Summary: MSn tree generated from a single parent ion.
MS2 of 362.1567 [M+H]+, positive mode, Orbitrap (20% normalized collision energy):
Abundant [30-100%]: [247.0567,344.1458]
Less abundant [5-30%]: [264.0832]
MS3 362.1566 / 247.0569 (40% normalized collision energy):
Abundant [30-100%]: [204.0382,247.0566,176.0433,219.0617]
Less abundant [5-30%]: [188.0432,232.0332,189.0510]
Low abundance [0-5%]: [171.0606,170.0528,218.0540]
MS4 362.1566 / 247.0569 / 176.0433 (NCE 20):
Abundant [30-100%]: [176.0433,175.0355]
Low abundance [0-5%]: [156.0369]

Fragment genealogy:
C20H22F2NO3+, minus C6H13NO gives C14H9F2O2+, minus C3H3O2 gives C11H6F2+
Question: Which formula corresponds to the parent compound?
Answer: C20H21F2NO3
Question: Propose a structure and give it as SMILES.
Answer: COc1ccc(-c2ccc(C(=O)NCCC3(O)CCC3)c(F)c2)c(F)c1
